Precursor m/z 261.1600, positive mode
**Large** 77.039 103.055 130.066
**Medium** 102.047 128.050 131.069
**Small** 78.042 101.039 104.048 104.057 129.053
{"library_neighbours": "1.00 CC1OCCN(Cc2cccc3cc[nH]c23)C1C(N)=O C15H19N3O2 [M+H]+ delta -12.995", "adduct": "[M+H]+", "neutral_mass": "260.1525", "formula": "C15H20N2O2", "groups": "amide, alcohol, benzene ring, indole", "smiles": "CC(C)C(O)C(=O)N(C)Cc1cccc2[nH]ccc12", "name": "(2S)-2-hydroxy-N-[(1H-indol-4-yl)methyl]-N,3-dimethylbutanamide", "instrument": "Bruker timsTOF Pro 2", "collision_energy": "60 eV", "ccs": "159.3"}
